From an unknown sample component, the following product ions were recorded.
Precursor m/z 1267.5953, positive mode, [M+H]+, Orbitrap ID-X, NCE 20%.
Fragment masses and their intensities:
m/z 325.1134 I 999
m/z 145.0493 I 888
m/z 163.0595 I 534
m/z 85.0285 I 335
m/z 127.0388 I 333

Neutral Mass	1266.5881
Precursor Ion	C59H95O29+
Fragments	325.1134 C12H21O10+; 163.0595 C6H11O5+; 145.0493 C6H9O4+; 127.0388 C6H7O3+; 85.0285 C4H5O2+
Formula	C59H94O29
Rdbe	13
Class	Lipids and lipid-like molecules > Prenol lipids > Terpene glycosides
Np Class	Terpenoids > Triterpenoids > Oleanane triterpenoids
Groups	carboxylic acid, ester, alcohol, glycoside
Smiles	CC1(C)CCC2(C(=O)OC3OC(COC4OC(CO)C(O)C(O)C4OC4OC(CO)C(O)C(O)C4O)C(O)C(OC4OC(CO)C(O)C(O)C4O)C3O)CCC3(C)C(=CCC4C5(C)CCC(OC6OCC(O)C(O)C6O)C(C)(C(=O)O)C5CCC43C)C2C1
Main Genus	Dianthus
